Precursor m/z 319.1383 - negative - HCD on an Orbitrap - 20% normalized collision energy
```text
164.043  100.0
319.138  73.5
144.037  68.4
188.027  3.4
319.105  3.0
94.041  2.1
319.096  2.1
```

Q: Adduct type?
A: [M-H]-
Q: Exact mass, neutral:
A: 320.1460
Q: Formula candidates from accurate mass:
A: C13H19F3N4O2 (-1.4 ppm), C16H18F2N4O (+2.2 ppm), C12H23F3O6 (+2.8 ppm), C15H23ClF2N2O (-3.5 ppm), C10H20F4N4O3 (-4.9 ppm); 17 CHNOPSFCl formulas within 5 ppm
Q: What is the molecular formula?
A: C13H19F3N4O2
Q: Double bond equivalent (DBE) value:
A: 5
Q: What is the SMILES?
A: CC1(C)CC(NC(=O)Nc2cnn(CC(F)(F)F)c2)CCO1
